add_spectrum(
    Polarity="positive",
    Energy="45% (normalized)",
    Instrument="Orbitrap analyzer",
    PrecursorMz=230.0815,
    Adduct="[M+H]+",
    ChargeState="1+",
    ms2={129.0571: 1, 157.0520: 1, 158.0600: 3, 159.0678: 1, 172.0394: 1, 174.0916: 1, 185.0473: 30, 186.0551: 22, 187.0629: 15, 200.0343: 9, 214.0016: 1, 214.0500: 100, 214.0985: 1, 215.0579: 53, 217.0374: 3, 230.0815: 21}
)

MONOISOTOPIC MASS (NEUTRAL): 229.0739. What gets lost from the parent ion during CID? CH3 (a methyl radical) to 215.0579. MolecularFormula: C13H11NO3. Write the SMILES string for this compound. COc1ccc2nc3occc3c(OC)c2c1. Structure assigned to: Pteleine.
